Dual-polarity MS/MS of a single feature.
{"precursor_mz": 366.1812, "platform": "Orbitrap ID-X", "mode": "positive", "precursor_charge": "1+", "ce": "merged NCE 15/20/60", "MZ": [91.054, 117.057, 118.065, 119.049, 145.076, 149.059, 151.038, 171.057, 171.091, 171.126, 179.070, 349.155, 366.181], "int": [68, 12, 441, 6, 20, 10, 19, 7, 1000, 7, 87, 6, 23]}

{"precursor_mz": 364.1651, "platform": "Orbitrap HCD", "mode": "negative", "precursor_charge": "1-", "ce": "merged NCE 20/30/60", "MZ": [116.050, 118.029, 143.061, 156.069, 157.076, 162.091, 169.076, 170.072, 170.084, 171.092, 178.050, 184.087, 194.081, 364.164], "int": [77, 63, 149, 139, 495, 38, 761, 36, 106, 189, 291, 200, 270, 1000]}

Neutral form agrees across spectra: 365.1739 from 366.1812 as [M+H]+; 365.1724 from 364.1651 as [M-H]-.
Q: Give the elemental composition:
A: C21H23N3O3
Q: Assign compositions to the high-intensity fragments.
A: from the [M+H]+ precursor, 179.070 C10H11O3+, 171.091 C11H11N2+, 118.065 C8H8N+, 91.054 C7H7+
Q: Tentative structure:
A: COC(=O)c1cc(CNC(C)c2ncc(-c3ccccc3)[nH]2)ccc1OC
